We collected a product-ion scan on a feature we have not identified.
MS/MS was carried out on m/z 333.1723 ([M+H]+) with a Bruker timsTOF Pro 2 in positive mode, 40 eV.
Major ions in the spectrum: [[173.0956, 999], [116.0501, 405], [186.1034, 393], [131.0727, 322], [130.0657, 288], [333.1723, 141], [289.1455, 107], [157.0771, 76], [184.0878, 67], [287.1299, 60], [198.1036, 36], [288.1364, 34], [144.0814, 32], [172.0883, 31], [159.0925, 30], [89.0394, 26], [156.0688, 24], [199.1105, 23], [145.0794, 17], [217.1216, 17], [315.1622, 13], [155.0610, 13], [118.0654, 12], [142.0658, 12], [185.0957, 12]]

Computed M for [M+H]+: 333.1723 - 1.0073 = 332.1650
Formula: C20H20N4O, +4.0 ppm, RDBE 13 (one of 40 candidates at 10 ppm).
So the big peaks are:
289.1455 C18H17N4+, loss of C2H4O
287.1299 C18H15N4+, loss of C2H6O
198.1036 C12H12N3+, loss of C8H9NO
186.1034 C11H12N3+, loss of C9H9NO
184.0878 C11H10N3+, loss of C9H11NO
172.0883 C10H10N3+, loss of C10H11NO
157.0771 C10H9N2+, loss of C10H12N2O
116.0501 C8H6N+, loss of C12H15N3O
Assign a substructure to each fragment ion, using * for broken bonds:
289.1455 *n1nc(-c2ccccc2C)cc1NCc1cccc(C#N)c1
287.1299 *n1nc(-c2ccccc2C)cc1NCc1cccc(C#N)c1
172.0883 *Nc1cc(-c2ccccc2C)nn1*
157.0771 *c1cc(-c2ccccc2C)nn1*
Structure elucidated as Cc1ccccc1-c1cc(NCc2cccc(C#N)c2)n(CCO)n1; its formula is C20H20N4O.
